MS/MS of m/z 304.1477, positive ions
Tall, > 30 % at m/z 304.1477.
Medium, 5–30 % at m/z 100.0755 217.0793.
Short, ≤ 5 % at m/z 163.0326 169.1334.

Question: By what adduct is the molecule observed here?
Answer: [M+H]+
Question: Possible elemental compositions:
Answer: C16H21N3OS (-0.4 ppm), C10H20F3N3O4 (-0.6 ppm), C15H23ClFNO2 (+1.0 ppm); 14 CHNOPSFCl formulas within 5 ppm
Question: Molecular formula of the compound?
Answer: C16H21N3OS
Question: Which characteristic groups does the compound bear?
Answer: alcohol; tertiary amine; benzene ring; piperidine; pyrrolidine; thiazole
Question: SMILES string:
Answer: OC1CCN(C2CCN(c3nc4ccccc4s3)CC2)C1
Question: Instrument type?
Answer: Orbitrap ID-X
Question: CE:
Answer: 20% (normalized)
